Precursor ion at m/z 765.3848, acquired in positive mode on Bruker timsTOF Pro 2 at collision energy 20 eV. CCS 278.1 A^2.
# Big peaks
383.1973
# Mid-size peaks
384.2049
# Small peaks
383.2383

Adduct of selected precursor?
[2M+H]+
What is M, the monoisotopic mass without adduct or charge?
382.1893
Neutral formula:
C22H26N2O4
